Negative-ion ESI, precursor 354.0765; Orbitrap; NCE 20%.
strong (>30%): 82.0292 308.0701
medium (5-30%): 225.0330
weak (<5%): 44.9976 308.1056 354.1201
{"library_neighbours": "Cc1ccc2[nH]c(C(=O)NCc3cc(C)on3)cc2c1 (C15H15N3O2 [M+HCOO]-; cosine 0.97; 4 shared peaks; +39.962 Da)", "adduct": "[M+HCOO]-", "candidate_formulas": "C13H15N3O4S (-0.1 ppm), C12H17ClFNO5 (+1.2 ppm), C12H13FN5O2P (-2.6 ppm); 28 CHNOPSFCl formulas within 5 ppm", "formula": "C13H15N3O4S", "precursor_ion": "C14H16N3O6S-", "fragments": "308.0701 C13H14N3O4S-, 225.0330 C9H9N2O3S-, 82.0292 C4H4NO-"}
